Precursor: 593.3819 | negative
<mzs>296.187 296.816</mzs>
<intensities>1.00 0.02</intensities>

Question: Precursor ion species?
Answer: [2M-H]-
Question: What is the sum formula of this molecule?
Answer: C16H27NO4
Question: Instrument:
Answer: Bruker timsTOF Pro 2
Question: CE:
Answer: 40 eV
Question: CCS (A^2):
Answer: 262.5
